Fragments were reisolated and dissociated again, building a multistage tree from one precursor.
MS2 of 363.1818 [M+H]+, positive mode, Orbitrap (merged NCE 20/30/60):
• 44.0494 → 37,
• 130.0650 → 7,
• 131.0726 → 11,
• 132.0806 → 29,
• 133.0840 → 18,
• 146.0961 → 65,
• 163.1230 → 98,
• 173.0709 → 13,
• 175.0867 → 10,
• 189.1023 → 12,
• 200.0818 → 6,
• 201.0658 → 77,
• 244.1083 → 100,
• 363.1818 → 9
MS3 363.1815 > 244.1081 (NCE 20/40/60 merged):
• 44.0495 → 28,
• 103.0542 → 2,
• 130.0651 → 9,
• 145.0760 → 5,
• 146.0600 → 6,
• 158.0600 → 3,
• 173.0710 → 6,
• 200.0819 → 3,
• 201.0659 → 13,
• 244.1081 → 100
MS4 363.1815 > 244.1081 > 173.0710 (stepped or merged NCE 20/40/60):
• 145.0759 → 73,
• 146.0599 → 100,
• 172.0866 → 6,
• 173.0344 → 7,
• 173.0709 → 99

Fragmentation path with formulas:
C21H23N4O2+ -(C8H9N)-> C13H14N3O2+ -(C3H5NO)-> C10H9N2O+
formula: C21H22N4O2
smiles: Cn1c(=O)ccc2ccc(NC(=O)NCCN3CCc4ccccc43)cc21
